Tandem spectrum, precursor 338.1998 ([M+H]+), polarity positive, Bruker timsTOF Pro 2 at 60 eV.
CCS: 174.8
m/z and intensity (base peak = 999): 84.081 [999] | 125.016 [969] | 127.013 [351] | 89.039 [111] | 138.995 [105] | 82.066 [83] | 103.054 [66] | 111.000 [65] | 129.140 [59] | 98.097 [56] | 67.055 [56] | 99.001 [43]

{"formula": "C18H28ClN3O", "smiles": "CN(C)CC1CCN(C(=O)NCC(C)(C)c2ccccc2Cl)C1"}
